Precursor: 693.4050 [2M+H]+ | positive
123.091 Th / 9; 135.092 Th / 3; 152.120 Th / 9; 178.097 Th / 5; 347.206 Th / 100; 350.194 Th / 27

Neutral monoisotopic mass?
346.1980
What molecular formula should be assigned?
C16H25F3N4O
Main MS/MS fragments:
347.206 C16H26F3N4O+, 178.097 C9H12N3O+, 135.092 C8H11N2+, 123.091 C7H11N2+
Please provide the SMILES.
Cn1cc(C2CCN(C(=O)NC(CC(C)(C)C)C(F)(F)F)C2)cn1
MS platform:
Bruker timsTOF Pro 2
Collision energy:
stepped 20/40/60 eV
CCS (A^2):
262.5
